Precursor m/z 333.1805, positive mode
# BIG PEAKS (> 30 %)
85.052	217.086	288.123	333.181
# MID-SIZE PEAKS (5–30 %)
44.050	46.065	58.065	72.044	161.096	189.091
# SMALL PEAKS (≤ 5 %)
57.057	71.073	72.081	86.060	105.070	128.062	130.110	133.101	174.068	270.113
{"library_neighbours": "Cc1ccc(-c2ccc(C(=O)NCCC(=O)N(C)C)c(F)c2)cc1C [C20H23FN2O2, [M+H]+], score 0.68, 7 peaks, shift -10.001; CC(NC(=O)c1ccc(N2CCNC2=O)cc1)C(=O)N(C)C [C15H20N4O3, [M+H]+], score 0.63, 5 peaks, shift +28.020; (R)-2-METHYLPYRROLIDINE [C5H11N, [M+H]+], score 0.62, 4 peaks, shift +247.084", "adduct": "[M+H]+", "neutral_mass": "332.1736", "candidate_formulas": "C18H24N2O4 (-1.2 ppm), C9H23F3N8S (+4.1 ppm), C15H25FN2O5 (-4.6 ppm); 20 CHNOPSFCl formulas within 5 ppm", "formula": "C18H24N2O4", "fragments": "288.123 C16H18NO4+, 217.086 C13H13O3+, 189.091 C12H13O2+, 161.096 C11H13O+, 85.052 C4H7NO+, 58.065 C3H8N+, 46.065 C2H8N+, 44.050 C2H6N+", "neutral_losses": "C2H7N (dimethylamine or ethylamine) to 288.123", "smiles": "Cc1c(C)c2ccc(OCC(=O)NCCN(C)C)c(C)c2oc1=O", "instrument": "Orbitrap ID-X, MSn scans merged into one pseudo-MS2", "collision_energy": "NCE 20/30/40/60 merged"}
